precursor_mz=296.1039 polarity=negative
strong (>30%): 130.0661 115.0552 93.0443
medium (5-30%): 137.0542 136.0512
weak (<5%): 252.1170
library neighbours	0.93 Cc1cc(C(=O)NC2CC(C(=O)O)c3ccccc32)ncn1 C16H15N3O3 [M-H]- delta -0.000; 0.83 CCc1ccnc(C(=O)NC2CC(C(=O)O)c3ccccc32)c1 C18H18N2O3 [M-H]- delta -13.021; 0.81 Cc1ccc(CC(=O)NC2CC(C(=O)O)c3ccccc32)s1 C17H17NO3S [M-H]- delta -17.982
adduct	[M-H]-
candidate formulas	C16H15N3O3 (-0.6 ppm), C11H24ClN3S2 (+3.9 ppm), C13H22ClF2NS (-6.0 ppm), C9H20N3O6P (+7.4 ppm), C10H17F2N3O5 (-8.2 ppm); 33 CHNOPSFCl formulas within 10 ppm
formula	C16H15N3O3
fragments	130.0661 C9H8N-, 115.0552 C9H7-, 93.0443 C5H5N2-
smiles	Cc1cnc(C(=O)NC2CC(C(=O)O)c3ccccc32)cn1
name	3-(5-methylpyrazine-2-amido)-2,3-dihydro-1H-indene-1-carboxylic acid
instrument	Bruker timsTOF Pro 2
collision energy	40 eV
ccs	187.0
